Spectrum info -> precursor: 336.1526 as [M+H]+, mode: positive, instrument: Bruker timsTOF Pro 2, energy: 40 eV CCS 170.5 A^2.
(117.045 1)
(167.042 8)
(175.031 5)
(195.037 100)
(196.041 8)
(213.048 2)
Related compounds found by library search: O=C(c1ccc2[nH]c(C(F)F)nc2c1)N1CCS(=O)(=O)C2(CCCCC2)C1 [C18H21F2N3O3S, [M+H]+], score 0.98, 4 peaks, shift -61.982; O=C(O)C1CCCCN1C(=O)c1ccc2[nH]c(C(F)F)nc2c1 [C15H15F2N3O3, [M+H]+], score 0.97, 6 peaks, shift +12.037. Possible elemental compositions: C17H19F2N3O2 (+2.4 ppm), C9H24ClF2N7S (-5.1 ppm), C12H19F6N3O (+6.2 ppm), C19H26ClNS (-6.3 ppm), C13H25ClF3NO3 (-6.5 ppm); 45 CHNOPSFCl formulas within 10 ppm. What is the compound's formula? C17H19F2N3O2. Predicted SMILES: O=C(c1cccc2[nH]c(C(F)F)nc12)N(CC1CCOC1)C1CC1. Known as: N-cyclopropyl-2-(difluoromethyl)-N-[(oxolan-3-yl)methyl]-1H-1,3-benzodiazole-4-carboxamide.
